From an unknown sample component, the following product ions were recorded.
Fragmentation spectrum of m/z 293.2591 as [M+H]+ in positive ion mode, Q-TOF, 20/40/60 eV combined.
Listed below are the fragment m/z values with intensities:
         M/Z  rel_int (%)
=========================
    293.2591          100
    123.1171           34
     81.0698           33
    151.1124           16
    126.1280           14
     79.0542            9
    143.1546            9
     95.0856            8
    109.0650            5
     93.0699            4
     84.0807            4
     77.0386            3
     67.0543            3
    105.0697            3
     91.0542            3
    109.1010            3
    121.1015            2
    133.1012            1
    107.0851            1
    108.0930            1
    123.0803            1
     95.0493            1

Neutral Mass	292.2515
Precursor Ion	C18H33N2O+
Fragments	151.1124 C10H15O+; 143.1546 C8H19N2+; 126.1280 C8H16N+; 123.1171 C9H15+; 109.0650 C7H9O+; 95.0856 C7H11+; 81.0698 C6H9+; 79.0542 C6H7+
Diagnostic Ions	84.0807 = tetrahydropyridinium (piperidine type)
Formula	C18H32N2O
Rdbe	4
Smiles	C1(C)(C)C(C=C(C)C)C1C(=O)NC1CCN(C(C)C)CC1
Name	2,2-dimethyl-3-(2-methylprop-1-en-1-yl)-N-[1-(propan-2-yl)piperidin-4-yl]cyclopropane-1-carboxamide
